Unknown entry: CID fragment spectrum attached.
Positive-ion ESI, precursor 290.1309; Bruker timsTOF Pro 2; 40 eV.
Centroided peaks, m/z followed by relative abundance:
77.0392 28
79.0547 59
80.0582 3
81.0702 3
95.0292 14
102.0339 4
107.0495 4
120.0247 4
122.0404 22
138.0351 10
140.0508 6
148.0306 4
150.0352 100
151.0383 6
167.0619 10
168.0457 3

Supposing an [M+H]+ ion, M works out to 290.1309 - 1.0073 = 289.1236 Da.
Mass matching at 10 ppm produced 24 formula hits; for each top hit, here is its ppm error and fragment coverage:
C8H16FN9S +1.0 ppm, 96%
C15H16FN3O2 +3.3 ppm, 99%
C8H13F2N9O +8.7 ppm, 96%
C10H14F3N7 -9.2 ppm, 89%
C10H19N5O3S +9.6 ppm, 92%
Given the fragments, C15H16FN3O2 is the most plausible formula (+3.3 ppm; RDBE 9).
Key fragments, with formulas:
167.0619 C8H8FN2O+, loss of C7H9NO
150.0352 C8H5FNO+, loss of C7H12N2O
138.0351 C7H5FNO+, loss of C8H12N2O
122.0404 C7H5FN+, loss of C8H12N2O2
120.0247 C7H3FN+, loss of C8H14N2O2
102.0339 C7H4N+, loss of C8H13FN2O2
79.0547 C6H7+, loss of C9H10FN3O2
Fragmentation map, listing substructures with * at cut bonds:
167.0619 *NCc1noc2ccc(F)cc12
150.0352 *Cc1noc2ccc(F)cc12
138.0351 *c1noc2ccc(F)cc12
79.0547 *C1CC(*)C2CC12
Taken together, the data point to NC1CC(C(=O)NCc2noc3ccc(F)cc23)C2CC12 (C15H16FN3O2).
